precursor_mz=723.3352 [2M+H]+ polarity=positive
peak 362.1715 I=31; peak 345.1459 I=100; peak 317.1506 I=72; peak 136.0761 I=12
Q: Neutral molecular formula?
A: C18H23N3O5
Q: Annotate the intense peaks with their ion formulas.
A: 362.1715 C18H24N3O5+; 136.0761 C8H10NO+
Q: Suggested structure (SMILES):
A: COc1ccccc1N1CC(C(=O)NC2(C(N)=O)CCOCC2)CC1=O
Q: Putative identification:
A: N-(4-carbamoyloxan-4-yl)-1-(2-methoxyphenyl)-5-oxopyrrolidine-3-carboxamide
Q: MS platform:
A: Bruker timsTOF Pro 2
Q: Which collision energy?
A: 40 eV
Q: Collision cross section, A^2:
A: 262.3
